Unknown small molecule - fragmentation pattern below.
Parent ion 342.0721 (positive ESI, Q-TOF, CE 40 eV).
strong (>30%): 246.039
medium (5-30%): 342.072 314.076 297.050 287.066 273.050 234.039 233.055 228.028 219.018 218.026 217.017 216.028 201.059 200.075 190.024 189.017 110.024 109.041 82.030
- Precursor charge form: [M+H]+
- Identify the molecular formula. C17H12FN3O2S
- Propose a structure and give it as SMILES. Cc1sc2nc(Cc3ccon3)[nH]c(=O)c2c1-c1ccc(F)cc1
- Name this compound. 5-(4-fluorophenyl)-6-methyl-2-[(1,2-oxazol-3-yl)methyl]-3H,4H-thieno[2,3-d]pyrimidin-4-one
